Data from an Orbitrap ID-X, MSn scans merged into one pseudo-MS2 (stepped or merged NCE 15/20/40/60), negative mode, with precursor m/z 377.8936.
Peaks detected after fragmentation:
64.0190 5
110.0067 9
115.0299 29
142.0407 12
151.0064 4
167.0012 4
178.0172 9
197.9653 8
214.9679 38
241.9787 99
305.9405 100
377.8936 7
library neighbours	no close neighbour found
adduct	[M-H]-
neutral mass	378.9022
formula	C8H8Cl3N3O4S2
smiles	NS(=O)(=O)c1cc2c(cc1Cl)NC(C(Cl)Cl)NS2(=O)=O
